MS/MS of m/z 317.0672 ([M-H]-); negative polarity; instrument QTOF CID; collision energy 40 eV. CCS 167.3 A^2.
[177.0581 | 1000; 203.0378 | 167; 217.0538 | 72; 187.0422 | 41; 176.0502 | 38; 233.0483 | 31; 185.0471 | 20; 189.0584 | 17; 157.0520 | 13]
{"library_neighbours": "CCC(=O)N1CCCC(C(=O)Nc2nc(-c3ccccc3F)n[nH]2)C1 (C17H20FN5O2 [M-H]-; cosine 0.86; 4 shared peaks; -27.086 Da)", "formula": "C12H10F4N4O2", "precursor_ion": "C12H9F4N4O2-", "rdbe": "8", "smiles": "O=C(COCC(F)(F)F)Nc1nc(-c2ccccc2F)n[nH]1"}
